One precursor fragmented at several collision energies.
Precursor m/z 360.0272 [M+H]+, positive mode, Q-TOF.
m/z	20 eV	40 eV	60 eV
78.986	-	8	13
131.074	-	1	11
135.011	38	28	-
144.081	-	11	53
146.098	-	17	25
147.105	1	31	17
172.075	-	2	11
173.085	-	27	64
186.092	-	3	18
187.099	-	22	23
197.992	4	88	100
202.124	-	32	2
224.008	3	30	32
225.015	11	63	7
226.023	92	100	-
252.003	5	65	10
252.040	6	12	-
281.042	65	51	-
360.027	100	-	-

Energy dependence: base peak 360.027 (C14H19BrNO3S+) at low CE -> 197.992 (C8H9BrN+) at high CE.
{"fragments": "281.042 C13H16BrNO+; 252.040 C12H15BrN+; 252.003 C11H11BrNO+; 226.023 C10H13BrN+; 224.008 C10H11BrN+; 202.124 C13H16NO+; 197.992 C8H9BrN+; 173.085 C11H11NO+", "formula": "C14H18BrNO3S", "smiles": "c1(Br)ccc2c(c1C)N(C(=O)C(C)S(C)(=O)=O)CCC2"}
